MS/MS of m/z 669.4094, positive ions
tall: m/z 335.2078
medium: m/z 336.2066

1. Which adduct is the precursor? [2M+H]+
2. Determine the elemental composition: C17H26N4O3
3. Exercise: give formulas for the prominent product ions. 335.2078 C17H27N4O3+
4. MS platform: Bruker timsTOF Pro 2
5. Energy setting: 20 eV
6. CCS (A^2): 261.9
